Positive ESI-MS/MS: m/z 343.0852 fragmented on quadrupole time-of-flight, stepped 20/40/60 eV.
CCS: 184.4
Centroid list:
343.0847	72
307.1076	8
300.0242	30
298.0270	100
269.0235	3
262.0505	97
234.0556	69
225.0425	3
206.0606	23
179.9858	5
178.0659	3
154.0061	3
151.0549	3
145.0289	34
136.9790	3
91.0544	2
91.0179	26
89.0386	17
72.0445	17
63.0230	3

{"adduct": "[M+H]+", "formula": "C18H15ClN2O3", "name": "N-[2-chloro-5-(dimethylcarbamoyl)phenyl]-1-benzofuran-2-carboxamide", "smiles": "CN(C)C(=O)c1ccc(Cl)c(NC(=O)c2cc3ccccc3o2)c1"}
